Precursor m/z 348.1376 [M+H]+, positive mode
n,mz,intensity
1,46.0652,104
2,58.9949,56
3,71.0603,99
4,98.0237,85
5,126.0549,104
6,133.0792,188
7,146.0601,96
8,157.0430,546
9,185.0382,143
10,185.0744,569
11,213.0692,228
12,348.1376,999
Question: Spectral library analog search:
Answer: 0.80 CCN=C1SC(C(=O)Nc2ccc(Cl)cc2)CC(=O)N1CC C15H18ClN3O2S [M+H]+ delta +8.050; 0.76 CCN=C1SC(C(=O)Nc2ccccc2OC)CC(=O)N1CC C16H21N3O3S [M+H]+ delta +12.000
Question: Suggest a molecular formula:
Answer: C17H21N3O3S
Question: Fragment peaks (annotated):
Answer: 213.0692 C9H13N2O2S+, 185.0744 C8H13N2OS+, 185.0382 C7H9N2O2S+, 157.0430 C6H9N2OS+, 133.0792 C5H13N2S+, 126.0549 C6H8NO2+, 71.0603 C3H7N2+, 46.0652 C2H8N+
Question: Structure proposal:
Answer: CCN=C1SC(CC(=O)Nc2ccc(C(C)=O)cc2)C(=O)N1CC
Question: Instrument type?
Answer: Orbitrap ID-X, MSn scans merged into one pseudo-MS2
Question: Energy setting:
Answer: merged NCE 20/30/40/45/60
